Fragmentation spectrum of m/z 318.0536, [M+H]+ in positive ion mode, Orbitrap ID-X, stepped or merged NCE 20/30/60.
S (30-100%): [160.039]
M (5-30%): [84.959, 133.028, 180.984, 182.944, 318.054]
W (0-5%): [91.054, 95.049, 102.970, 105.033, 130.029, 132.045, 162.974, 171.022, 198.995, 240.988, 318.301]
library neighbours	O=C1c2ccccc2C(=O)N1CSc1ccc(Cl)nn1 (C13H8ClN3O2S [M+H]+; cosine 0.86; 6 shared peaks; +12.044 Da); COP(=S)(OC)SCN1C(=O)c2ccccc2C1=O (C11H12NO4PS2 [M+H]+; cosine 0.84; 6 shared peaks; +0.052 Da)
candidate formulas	C12H13F2N3OS2 (-1.5 ppm), C14H11N3O4S (-2.2 ppm), C16H12ClNO4 (+2.6 ppm), C15H12NO5P (+3.2 ppm), C7H13F5NO5P (+3.7 ppm); 35 CHNOPSFCl formulas within 5 ppm
formula	C14H11N3O4S
smiles	C(SCc1cc(=O)[nH]c(=O)[nH]1)N1C(=O)c2ccccc2C1=O
